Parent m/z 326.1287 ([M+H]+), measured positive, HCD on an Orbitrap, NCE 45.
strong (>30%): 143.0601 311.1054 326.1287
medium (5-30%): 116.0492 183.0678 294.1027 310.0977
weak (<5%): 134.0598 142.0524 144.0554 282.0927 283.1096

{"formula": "C21H15N3O", "smiles": "COc1ccc2ccccc2c1-c1nnc2ccc3ccccc3n12"}
